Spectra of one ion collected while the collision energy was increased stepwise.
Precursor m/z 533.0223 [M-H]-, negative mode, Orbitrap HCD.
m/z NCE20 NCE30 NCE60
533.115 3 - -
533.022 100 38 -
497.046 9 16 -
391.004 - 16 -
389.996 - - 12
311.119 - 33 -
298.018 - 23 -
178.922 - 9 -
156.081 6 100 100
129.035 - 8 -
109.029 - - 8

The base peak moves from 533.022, C25H17Cl3FN2O4-, at the lowest energy to 156.081, C11H10N-, at the highest.
FORMULA: C25H18Cl3FN2O4
SMILES: c12cccc(C=CC(=O)O)c1c(C)cn2C(=O)c1c(-c2c(Cl)cc(Cl)cc2Cl)noc1C(C)(C)F
NAME: Safusidenib
